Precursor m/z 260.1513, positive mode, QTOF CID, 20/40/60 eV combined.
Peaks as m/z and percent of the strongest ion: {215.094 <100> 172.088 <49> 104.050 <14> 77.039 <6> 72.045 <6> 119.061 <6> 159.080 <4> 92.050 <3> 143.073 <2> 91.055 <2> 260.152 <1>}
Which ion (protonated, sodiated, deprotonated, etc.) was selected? [M+H]+. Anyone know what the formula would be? C13H17N5O. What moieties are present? urea, benzene ring. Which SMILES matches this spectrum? CN(C)C(=O)NCCc1nc(-c2ccccc2)n[nH]1.
